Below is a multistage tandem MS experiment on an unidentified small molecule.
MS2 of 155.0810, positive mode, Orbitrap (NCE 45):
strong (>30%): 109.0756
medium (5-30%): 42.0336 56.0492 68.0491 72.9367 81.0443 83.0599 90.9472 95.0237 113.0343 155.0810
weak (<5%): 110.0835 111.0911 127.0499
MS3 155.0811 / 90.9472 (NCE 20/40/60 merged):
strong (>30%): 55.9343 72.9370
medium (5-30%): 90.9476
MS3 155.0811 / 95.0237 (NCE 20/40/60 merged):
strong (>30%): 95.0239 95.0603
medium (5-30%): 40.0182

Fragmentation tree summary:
C7H11N2O2+, minus C3H8O gives C4H3N2O+
PRECURSOR_TYPE: [M+H]+
What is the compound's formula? C7H10N2O2
Structure, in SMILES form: CCc1nn(C)cc1C(=O)O
